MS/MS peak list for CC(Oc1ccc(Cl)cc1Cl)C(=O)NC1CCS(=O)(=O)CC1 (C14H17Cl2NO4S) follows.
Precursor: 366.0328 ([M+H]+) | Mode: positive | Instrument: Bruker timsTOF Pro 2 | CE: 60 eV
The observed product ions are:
[
mz[89.0403] = 8 [C4H9S+]
mz[91.0555] = 29
mz[105.0701] = 37
mz[108.9842] = 16 [C6H2Cl+]
mz[112.0770] = 3 [C6H10NO+]
mz[125.0168] = 100 [C7H6Cl+]
mz[126.9962] = 21 [C6H4ClO+]
mz[144.9621] = 18 [C6H3Cl2+]
mz[153.0102] = 12 [C8H6ClO+]
mz[154.0182] = 38
mz[160.9567] = 20 [C6H3Cl2O+]
mz[176.0954] = 2
mz[188.9858] = 17 [C8H7Cl2O+]
]
CCS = 181.6
